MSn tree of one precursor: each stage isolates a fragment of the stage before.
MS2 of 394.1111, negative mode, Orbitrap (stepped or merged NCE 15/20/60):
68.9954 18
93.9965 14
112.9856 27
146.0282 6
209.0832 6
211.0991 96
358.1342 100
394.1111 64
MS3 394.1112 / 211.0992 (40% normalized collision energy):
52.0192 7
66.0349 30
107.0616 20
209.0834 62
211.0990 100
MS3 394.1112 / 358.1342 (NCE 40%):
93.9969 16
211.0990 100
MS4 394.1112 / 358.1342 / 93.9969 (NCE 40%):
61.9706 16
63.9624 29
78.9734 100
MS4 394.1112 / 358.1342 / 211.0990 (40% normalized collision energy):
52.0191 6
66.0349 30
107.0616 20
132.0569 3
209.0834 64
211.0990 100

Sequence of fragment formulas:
C17H21ClN5O2S-, minus C5H10ClNO2S gives C12H11N4-
C17H21ClN5O2S-, minus ClH gives C17H20N5O2S-, minus C16H16N4 gives CH4NO2S-
C17H21ClN5O2S-, minus ClH gives C17H20N5O2S-, minus C5H9NO2S gives C12H11N4-
Question: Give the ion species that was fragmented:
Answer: [M+Cl]-
Question: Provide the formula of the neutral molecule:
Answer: C17H21N5O2S
Question: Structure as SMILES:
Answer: c1(NC2CC(NS(C)(=O)=O)C2)nc(-c2cccnc2)nc2c1CCC2
